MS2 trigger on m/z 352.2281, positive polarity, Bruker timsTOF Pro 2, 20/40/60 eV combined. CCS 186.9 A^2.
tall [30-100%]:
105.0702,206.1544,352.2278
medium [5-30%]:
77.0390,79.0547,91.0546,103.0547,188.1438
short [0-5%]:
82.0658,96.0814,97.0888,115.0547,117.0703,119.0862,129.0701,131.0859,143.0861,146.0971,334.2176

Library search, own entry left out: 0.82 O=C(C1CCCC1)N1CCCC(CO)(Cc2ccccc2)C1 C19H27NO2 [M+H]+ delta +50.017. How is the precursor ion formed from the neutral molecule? [M+H]+. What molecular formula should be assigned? C23H29NO2. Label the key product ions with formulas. 206.1544 C13H20NO+, 105.0702 C8H9+, 91.0546 C7H7+. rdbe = 10. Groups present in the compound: amide, alcohol, benzene ring, piperidine. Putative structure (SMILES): CC(CC(=O)N1CCC(CO)(Cc2ccccc2)CC1)c1ccccc1. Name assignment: 1-[4-benzyl-4-(hydroxymethyl)piperidin-1-yl]-3-phenylbutan-1-one.
